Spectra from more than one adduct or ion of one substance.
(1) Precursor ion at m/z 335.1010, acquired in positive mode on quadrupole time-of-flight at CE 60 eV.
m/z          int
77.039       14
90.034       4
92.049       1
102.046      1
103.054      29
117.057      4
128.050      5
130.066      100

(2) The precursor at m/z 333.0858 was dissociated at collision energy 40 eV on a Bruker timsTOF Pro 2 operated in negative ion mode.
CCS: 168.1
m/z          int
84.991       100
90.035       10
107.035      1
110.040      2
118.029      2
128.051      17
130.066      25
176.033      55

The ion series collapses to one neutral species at 334.0937 from 335.1010 as [M+H]+; 334.0931 from 333.0858 as [M-H]-.
1. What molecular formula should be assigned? C17H13F3N2O2
2. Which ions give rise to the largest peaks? from the [M-H]- precursor, 176.033 C7H5F3NO-; 130.066 C9H8N-; 128.051 C9H6N-; 90.035 C6H4N-; 84.991 CF3O-
3. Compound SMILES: O=C(Cc1c[nH]c2ccccc12)Nc1ccccc1OC(F)(F)F
